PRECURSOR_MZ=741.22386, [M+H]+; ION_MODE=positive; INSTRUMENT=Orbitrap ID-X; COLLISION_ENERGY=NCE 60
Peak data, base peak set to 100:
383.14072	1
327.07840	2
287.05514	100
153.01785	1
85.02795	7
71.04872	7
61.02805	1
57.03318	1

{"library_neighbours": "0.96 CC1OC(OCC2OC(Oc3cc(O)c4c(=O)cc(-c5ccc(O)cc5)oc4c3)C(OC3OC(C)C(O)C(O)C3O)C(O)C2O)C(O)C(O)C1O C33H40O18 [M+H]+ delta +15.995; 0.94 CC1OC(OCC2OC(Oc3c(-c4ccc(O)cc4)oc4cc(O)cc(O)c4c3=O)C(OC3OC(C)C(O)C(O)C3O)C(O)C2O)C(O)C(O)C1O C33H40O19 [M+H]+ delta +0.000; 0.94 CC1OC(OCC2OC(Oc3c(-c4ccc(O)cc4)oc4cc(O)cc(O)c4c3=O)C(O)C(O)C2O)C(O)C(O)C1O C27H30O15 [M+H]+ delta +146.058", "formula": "C33H40O19", "precursor_ion": "C33H41O19+", "fragments": "287.05514 C15H11O6+; 85.02795 C4H5O2+; 71.04872 C4H7O+", "np_class": "Shikimates and Phenylpropanoids > Flavonoids > Flavonols", "smiles": "CC1OC(OCC2OC(Oc3c(-c4ccc(O)cc4)oc4cc(OC5OC(C)C(O)C(O)C5O)cc(O)c4c3=O)C(O)C(O)C2O)C(O)C(O)C1O", "name": "Robinin"}
